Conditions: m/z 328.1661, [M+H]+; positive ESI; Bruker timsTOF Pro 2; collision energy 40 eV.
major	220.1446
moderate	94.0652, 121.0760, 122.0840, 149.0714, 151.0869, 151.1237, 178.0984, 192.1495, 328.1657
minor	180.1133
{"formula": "C18H21N3O3", "smiles": "CN(CC1COc2ccccc2O1)C(=O)c1ccnc(N(C)C)c1"}
